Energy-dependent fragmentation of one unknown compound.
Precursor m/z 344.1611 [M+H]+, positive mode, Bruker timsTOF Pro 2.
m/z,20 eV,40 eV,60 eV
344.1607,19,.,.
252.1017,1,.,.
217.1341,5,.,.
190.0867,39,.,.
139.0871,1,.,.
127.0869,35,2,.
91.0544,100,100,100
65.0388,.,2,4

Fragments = 190.0867 C11H12NO2+; 127.0869 C6H11N2O+; 91.0544 C7H7+
Formula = C18H21N3O4
Smiles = Cc1cc(CN(C)C(=O)C2COCC(=O)N2Cc2ccccc2)no1
